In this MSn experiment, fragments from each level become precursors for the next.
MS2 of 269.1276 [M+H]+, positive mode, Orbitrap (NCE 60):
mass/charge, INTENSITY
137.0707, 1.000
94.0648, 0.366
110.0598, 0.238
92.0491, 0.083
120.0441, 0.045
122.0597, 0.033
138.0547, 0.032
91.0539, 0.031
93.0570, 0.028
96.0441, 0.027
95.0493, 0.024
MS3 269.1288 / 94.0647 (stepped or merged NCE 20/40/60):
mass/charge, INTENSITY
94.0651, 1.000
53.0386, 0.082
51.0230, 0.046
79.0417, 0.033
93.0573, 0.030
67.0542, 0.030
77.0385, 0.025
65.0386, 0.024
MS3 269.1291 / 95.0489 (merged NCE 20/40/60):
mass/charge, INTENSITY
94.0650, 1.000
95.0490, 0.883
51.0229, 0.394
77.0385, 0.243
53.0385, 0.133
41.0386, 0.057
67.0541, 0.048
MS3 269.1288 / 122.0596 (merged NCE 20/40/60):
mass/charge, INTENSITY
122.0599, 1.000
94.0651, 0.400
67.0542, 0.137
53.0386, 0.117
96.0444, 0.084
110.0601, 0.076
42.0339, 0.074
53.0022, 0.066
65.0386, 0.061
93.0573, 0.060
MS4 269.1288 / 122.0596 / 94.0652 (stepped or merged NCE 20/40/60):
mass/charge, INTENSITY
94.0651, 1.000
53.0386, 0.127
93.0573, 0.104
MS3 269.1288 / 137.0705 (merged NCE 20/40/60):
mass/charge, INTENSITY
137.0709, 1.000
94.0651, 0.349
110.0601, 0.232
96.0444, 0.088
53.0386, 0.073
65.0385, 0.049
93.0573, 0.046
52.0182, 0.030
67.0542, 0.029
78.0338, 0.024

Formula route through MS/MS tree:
C16H17N2O2+, minus C10H9NO2 gives C6H8N+
C16H17N2O2+, minus C9H9NO gives C7H8NO+, minus CO gives C6H8N+
C16H17N2O2+, minus C9H8O gives C7H9N2O+
formula: C16H16N2O2
smiles: n1cc(C(=O)NC2c3ccccc3CC2O)ccc1C
